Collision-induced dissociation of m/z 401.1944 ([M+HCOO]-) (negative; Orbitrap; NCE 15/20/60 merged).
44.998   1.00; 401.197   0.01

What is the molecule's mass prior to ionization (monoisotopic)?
356.1961
Which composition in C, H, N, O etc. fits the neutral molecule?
C18H24N6O2
SMILES:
NC(=O)CCN(Cc1ccccc1)C(=O)c1cn(C2CCNCC2)nn1
